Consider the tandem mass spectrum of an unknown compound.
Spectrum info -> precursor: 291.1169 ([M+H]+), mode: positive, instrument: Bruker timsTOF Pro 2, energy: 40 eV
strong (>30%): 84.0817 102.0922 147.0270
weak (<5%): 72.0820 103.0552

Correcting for [M+H]+, the parent compound comes out at 291.1169 - 1.0073 = 290.1096 Da.
There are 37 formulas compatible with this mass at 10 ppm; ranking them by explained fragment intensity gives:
C12H19FN2O3S -1.4 ppm, 100%
C9H17F3N2O5 +2.3 ppm, 100%
C15H18N2O2S +2.5 ppm, 100%
C12H16F2N2O4 +6.2 ppm, 100%
C10H18F4N2OS +7.0 ppm, 100%
Spectrum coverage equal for C15H18N2O2S and C9H17F3N2O5. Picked C15H18N2O2S, +2.5 ppm, RDBE 8.
The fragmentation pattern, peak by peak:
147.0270 C9H7S+, loss of C6H12N2O2
102.0922 C5H12NO+, loss of C10H7NOS
84.0817 C5H10N+, loss of C10H9NO2S
72.0820 C4H10N+, loss of C11H9NO2S
Substructure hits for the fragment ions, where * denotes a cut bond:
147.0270 *Cc1cc2ccccc2s1
102.0922 *NC1(CCO)CC1
84.0817 *CCC1(N*)CC1
72.0820 *CC1(N*)CC1
The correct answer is 1-[(1-benzothiophen-2-yl)methyl]-3-[1-(2-hydroxyethyl)cyclopropyl]urea, C15H18N2O2S, SMILES O=C(NCc1cc2ccccc2s1)NC1(CCO)CC1.
Caveat: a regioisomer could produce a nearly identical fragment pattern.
